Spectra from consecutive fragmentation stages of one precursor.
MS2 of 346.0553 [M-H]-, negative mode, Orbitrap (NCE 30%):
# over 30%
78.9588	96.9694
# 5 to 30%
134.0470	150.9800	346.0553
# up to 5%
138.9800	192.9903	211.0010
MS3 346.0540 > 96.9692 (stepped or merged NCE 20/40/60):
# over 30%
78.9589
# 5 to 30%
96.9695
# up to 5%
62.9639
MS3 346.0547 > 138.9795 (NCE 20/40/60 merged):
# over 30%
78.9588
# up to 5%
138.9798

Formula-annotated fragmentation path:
C10H13N5O7P- -(C10H11N5O3)-> H2O4P-
C10H13N5O7P- -(C8H9N5O2)-> C2H4O5P-
formula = C10H14N5O7P
class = Nucleosides, nucleotides, and analogues > Purine nucleotides > Purine ribonucleotides
np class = Carbohydrates > Nucleosides > Purine nucleos(t)ides
smiles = Nc1ncnc2c1ncn2C1OC(COP(=O)(O)O)C(O)C1O
name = 5'-adenylic acid
reported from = Homo sapiens, Caenorhabditis elegans, Phaseolus vulgaris and 1 more
